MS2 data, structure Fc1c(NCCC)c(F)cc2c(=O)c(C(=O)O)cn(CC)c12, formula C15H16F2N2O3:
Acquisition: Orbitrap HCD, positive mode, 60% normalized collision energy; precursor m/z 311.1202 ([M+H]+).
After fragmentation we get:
big peaks (over 30%): [283.0891 [C13H13F2N2O3+], 265.0783 [C13H11F2N2O2+], 180.0493]
mid-size peaks (5 to 30%): [311.1202 [C15H17F2N2O3+], 293.1099 [C15H15F2N2O2+], 241.0419 [C10H7F2N2O3+], 240.0340 [C10H6F2N2O3+], 235.0314 [C11H5F2N2O2+], 223.0315 [C10H5F2N2O2+], 221.0886 [C12H11F2N2+], 209.0885 [C11H11F2N2+], 197.0883 [C10H11F2N2+], 167.0415]
small peaks (up to 5%): [245.0718 [C13H10FN2O2+], 237.0835 [C12H11F2N2O+], 195.0726 [C10H9F2N2+], 188.0883, 182.0780 [C10H10F2N+], 156.0491]
